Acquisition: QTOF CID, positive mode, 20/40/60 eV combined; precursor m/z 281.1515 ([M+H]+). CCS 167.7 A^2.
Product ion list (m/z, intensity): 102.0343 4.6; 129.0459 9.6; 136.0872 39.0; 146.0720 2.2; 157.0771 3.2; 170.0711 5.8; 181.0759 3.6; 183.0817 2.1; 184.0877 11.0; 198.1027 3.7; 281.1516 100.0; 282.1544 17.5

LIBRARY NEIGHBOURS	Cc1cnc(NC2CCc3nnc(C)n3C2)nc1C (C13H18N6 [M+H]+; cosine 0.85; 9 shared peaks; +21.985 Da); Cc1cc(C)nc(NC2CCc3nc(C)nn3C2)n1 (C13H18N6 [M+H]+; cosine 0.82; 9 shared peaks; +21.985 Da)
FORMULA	C15H16N6
FRAGMENTS	184.0877 C11H10N3+; 136.0872 C7H10N3+; 129.0459 C8H5N2+
SMILES	Cc1nc2n(n1)CC(Nc1cnc3ccccc3n1)CC2
